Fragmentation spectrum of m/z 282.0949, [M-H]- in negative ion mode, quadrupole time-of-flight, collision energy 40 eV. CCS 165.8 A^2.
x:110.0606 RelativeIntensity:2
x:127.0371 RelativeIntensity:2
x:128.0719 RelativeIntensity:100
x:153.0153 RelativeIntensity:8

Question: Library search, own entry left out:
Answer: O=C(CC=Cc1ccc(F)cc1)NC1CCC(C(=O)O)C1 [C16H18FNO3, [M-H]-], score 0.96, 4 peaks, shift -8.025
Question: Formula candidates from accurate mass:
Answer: C14H15F2NO3 (+0.6 ppm), C17H14FNO2 (+4.7 ppm), C12H14F5NO (+9.3 ppm); 26 CHNOPSFCl formulas within 10 ppm
Question: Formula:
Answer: C14H15F2NO3
Question: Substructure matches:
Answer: carboxylic acid, amide, benzene ring, aryl fluoride
Question: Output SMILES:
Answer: O=C(Cc1ccc(F)c(F)c1)NC1CCCC1C(=O)O
